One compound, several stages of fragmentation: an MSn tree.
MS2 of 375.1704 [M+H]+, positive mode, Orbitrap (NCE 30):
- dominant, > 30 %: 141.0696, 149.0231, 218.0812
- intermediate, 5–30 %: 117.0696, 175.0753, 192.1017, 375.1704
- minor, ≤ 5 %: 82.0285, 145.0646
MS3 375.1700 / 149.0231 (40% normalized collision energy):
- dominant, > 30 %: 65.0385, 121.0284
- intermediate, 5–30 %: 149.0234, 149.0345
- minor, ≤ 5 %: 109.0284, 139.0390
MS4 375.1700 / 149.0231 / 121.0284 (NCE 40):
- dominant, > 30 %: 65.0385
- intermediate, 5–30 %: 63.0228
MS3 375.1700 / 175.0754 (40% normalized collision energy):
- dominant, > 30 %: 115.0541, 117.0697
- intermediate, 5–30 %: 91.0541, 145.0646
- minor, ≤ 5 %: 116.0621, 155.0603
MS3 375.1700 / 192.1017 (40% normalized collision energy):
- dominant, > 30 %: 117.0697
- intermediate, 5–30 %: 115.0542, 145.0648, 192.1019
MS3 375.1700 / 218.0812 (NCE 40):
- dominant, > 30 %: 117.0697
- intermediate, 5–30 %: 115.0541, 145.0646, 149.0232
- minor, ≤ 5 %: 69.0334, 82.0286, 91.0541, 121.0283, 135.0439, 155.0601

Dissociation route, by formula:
C23H23N2O3+, minus C12H12N2O gives C11H11O2+
C23H23N2O3+, minus C12H9NO gives C11H14NO2+
C23H23N2O3+, minus C11H11N gives C12H12NO3+
1. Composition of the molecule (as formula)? C23H22N2O3
2. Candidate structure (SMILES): O=C(NCc1cccc2ccccc12)N1CCC(c2ccc3c(c2)OCO3)C1
